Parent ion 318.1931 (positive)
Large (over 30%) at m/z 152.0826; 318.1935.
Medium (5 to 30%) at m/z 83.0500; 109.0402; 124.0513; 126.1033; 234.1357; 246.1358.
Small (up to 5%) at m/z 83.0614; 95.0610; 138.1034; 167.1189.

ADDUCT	[M+H]+
NEUTRAL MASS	317.1852
FORMULA	C16H23N5O2
PRECURSOR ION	C16H24N5O2+
FRAGMENTS	234.1357 C11H16N5O+; 152.0826 C7H10N3O+; 126.1033 C6H12N3+; 109.0402 C5H5N2O+; 83.0500 C5H7O+
RDBE	8
SMILES	CCc1cc(NC(=O)c2cc(C)nn2C2CCOCC2)n(C)n1
INSTRUMENT	Bruker timsTOF Pro 2
COLLISION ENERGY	20/40/60 eV combined
CCS	188.9
